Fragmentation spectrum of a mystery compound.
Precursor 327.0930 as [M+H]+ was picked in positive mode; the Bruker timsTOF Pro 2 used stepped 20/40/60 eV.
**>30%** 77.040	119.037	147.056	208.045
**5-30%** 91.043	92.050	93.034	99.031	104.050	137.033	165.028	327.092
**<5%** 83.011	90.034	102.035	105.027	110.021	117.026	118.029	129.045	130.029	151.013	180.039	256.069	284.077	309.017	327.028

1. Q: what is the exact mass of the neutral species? 326.0851
2. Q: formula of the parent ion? C11H10F3N8O+
3. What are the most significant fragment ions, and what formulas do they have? 99.031 C2H3N4O+
4. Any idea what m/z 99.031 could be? C2H3N4O+
5. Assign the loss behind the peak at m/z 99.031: C9H7F3N4
6. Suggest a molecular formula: C11H9F3N8O
7. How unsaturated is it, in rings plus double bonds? 10
8. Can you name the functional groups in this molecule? benzene ring; trifluoromethyl
9. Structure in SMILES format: O=c1n(Cc2nnnn2CC(F)(F)F)nnn1-c1ccccc1
